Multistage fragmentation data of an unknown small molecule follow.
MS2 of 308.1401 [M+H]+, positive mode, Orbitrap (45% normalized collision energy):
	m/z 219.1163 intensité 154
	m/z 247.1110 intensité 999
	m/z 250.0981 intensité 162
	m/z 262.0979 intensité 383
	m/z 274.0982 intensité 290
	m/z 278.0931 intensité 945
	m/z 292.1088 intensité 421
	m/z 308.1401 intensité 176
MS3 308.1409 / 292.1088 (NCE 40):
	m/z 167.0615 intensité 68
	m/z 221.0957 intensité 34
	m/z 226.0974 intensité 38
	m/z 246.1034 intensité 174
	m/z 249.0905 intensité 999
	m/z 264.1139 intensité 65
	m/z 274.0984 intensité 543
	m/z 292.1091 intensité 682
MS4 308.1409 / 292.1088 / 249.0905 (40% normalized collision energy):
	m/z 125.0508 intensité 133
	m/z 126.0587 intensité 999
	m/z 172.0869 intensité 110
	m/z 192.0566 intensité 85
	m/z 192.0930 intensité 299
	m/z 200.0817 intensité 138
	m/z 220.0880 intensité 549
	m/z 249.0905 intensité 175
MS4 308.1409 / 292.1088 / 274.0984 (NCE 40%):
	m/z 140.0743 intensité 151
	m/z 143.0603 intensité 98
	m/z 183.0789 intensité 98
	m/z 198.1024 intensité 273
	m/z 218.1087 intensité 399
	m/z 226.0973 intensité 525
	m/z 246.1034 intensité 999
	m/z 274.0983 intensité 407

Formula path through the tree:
C15H19FN3O3+, minus CH4 gives C14H15FN3O3+, minus C2H3O gives C12H12FN3O2+
C15H19FN3O3+, minus CH4 gives C14H15FN3O3+, minus H2O gives C14H13FN3O2+
Formula	C15H18FN3O3
Name	6-Ethyl-5-fluoro-N-(3,4,5-trimethoxyphenyl)pyrimidin-4-amine
Smiles	CCc1ncnc(Nc2cc(OC)c(OC)c(OC)c2)c1F
